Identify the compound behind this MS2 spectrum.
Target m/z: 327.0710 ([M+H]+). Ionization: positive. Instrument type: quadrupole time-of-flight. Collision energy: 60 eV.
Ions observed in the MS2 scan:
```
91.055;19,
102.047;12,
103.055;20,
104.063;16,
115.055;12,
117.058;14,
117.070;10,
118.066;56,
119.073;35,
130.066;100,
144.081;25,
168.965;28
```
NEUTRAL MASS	326.0630
PRECURSOR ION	C14H20BrN2O2+
FRAGMENTS	168.965 C7H6Br+; 144.081 C10H10N+; 130.066 C9H8N+; 103.055 C8H7+; 91.055 C7H7+
DIAGNOSTIC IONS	91.055 = benzyl/tropylium
FORMULA	C14H19BrN2O2
RDBE	6
GROUPS	urea; benzene ring; morpholine; aryl bromide
SMILES	CC(C)NC(=O)N1CCOC(c2ccccc2Br)C1
